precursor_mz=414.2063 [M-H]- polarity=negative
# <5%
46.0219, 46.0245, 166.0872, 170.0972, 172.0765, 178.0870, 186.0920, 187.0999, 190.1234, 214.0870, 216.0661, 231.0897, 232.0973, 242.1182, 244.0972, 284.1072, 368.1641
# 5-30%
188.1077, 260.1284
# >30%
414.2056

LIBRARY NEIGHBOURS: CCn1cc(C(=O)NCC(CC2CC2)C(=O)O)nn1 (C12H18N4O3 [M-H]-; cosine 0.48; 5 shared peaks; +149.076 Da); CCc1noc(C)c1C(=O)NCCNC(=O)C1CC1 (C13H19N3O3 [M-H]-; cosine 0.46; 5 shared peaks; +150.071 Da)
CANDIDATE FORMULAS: C14H34ClN7O3S (+0.8 ppm), C16H31F2N3O7 (+1.4 ppm), C27H29NO3 (-2.8 ppm), C14H28F3N7O4 (-4.6 ppm); 43 CHNOPSFCl formulas within 5 ppm
FORMULA: C27H29NO3
NEUTRAL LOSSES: C2H6O (ethanol) to 368.1641
CLASS: Organoheterocyclic compounds > Quinolines and derivatives > Phenylquinolines
NAME: ITD-1
SMILES: C1(C)(C)CC(=O)C2=C(C1)NC(C)=C(C(=O)OCC)C2c1ccc(-c2ccccc2)cc1
INSTRUMENT: Orbitrap ID-X
COLLISION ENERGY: stepped or merged NCE 20/45/60
